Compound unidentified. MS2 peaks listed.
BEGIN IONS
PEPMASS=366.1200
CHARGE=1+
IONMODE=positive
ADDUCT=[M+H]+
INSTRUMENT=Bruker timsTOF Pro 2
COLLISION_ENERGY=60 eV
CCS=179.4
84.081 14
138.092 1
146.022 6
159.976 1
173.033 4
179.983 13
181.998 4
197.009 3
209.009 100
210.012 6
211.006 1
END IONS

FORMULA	C15H19ClF3N3O2
SMILES	COC1CCCN(C(=O)CCNc2ncc(C(F)(F)F)cc2Cl)C1
NAME	3-{[3-chloro-5-(trifluoromethyl)pyridin-2-yl]amino}-1-(3-methoxypiperidin-1-yl)propan-1-one
